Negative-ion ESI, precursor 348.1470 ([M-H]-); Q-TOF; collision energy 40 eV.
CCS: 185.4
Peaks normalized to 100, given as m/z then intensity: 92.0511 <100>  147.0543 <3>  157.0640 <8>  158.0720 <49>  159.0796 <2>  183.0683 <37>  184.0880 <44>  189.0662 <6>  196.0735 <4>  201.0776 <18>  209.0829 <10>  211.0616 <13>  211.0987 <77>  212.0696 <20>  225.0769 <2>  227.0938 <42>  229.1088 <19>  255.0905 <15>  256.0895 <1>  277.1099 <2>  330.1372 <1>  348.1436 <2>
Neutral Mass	349.1539
Precursor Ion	C19H18N5O2-
Formula	C19H19N5O2
Smiles	Cc1nc(-c2cccc(C(=O)NC(C)C(=O)Nc3ccccc3)c2)n[nH]1
